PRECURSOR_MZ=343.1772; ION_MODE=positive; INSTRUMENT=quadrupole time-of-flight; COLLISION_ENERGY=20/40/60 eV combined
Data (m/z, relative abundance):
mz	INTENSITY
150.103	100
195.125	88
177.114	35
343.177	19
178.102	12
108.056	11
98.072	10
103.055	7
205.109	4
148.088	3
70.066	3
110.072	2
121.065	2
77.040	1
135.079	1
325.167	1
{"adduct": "[M+H]+", "fragments": "195.125 C9H15N4O+, 177.114 C9H13N4+, 150.103 C8H12N3+, 108.056 C5H6N3+, 98.072 C4H8N3+", "formula": "C18H22N4O3", "smiles": "Cn1ccc(N2CCCC(NC(=O)C(O)Cc3ccccc3)C2=O)n1"}
